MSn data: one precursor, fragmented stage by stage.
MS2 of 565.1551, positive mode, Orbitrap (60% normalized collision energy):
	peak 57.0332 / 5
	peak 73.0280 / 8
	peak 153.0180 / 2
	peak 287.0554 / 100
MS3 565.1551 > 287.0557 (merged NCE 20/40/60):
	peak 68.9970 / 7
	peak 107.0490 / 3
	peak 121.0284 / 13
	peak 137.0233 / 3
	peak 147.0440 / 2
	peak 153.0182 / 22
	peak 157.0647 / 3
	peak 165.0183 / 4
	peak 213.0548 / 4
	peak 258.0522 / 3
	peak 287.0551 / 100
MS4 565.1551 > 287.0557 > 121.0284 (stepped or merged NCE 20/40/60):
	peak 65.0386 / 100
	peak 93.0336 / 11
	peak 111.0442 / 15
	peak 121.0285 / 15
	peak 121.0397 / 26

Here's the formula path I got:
C26H29O14+ -(C11H18O8)-> C15H11O6+
Selected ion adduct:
[M+H]+
Identify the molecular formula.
C26H28O14
Is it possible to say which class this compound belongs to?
Phenylpropanoids and polyketides > Flavonoids > Flavonoid glycosides
Biosynthesis-based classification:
Shikimates and Phenylpropanoids; Flavonoids
Elucidated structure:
CC1OC(Oc2cc(O)c3c(=O)c(OC4OCC(O)C(O)C4O)c(-c4ccc(O)cc4)oc3c2)C(O)C(O)C1O
So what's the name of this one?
Kaenpferol 3-xyloside 7-rhamnoside
Taxonomic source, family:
Fabaceae
